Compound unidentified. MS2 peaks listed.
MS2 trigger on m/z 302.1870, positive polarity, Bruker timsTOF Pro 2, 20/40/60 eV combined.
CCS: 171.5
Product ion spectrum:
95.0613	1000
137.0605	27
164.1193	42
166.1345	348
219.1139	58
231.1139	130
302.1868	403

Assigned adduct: [M+H]+. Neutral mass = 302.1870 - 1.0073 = 301.1797 Da.
formula_candidates=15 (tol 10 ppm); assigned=C17H23N3O2; error=+2.3 ppm; rdbe=8
Main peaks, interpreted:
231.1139 C13H15N2O2+, loss of C4H9N
166.1345 C9H16N3+, loss of C8H8O2
164.1193 C9H14N3+, loss of C8H10O2
95.0613 C5H7N2+, loss of C12H17NO2
Fragment-to-structure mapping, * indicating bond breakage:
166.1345 *N(Cc1cn(C)cn1)CC(*)(C)C
164.1193 *N(Cc1cn(C)cn1)CC(*)(C)C
95.0613 *Cc1cn(C)cn1
Result: 8-methoxy-2,2-dimethyl-4-[(1-methyl-1H-imidazol-4-yl)methyl]-2,3,4,5-tetrahydro-1,4-benzoxazepine | C17H23N3O2 | COc1ccc2c(c1)OC(C)(C)CN(Cc1cn(C)cn1)C2
